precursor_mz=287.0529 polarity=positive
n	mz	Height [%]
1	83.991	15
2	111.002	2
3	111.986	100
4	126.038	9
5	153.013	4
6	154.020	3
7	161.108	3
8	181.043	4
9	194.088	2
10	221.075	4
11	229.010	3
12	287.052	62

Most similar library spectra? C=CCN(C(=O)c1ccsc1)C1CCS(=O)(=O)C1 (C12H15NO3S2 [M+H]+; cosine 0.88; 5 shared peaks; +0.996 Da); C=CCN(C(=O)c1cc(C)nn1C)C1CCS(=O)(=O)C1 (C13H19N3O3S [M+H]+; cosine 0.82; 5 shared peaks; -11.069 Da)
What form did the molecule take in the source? [M+H]+
Q: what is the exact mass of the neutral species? 286.0446
Which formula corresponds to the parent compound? C11H14N2O3S2
Assign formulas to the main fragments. 126.038 C6H8NS+; 111.986 C4H2NOS+; 83.991 C3H2NS+
Compound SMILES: C(=C)CN(C(=O)c1cscn1)C1CCS(=O)(=O)C1
Which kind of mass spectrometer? Bruker timsTOF Pro 2
Energy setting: stepped 20/40/60 eV
